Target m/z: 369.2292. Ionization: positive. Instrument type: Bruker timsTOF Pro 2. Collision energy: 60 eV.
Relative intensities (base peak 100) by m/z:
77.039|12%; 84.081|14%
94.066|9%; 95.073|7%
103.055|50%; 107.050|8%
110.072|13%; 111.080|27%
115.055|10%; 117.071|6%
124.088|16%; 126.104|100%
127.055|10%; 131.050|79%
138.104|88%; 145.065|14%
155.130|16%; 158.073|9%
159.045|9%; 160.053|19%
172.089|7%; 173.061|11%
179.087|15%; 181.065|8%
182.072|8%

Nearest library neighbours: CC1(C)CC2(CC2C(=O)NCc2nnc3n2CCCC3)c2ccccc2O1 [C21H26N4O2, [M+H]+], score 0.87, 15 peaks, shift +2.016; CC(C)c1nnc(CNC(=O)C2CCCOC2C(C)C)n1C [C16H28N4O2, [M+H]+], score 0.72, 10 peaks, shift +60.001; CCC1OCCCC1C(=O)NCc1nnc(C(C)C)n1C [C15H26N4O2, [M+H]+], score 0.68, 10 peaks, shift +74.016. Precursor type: [M+H]+. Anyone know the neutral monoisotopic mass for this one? 368.2212. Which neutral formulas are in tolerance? C21H28N4O2 (+1.9 ppm), C15H30F2N4O4 (-4.3 ppm), C18H32N4O2S (-7.3 ppm), C26H28N2 (-9.0 ppm); 41 CHNOPSFCl formulas within 10 ppm. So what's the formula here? C21H28N4O2. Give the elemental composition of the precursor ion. C21H29N4O2+. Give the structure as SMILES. CC(C)c1nnc(CNC(=O)C2CC23CC(C)(C)Oc2ccccc23)n1C.
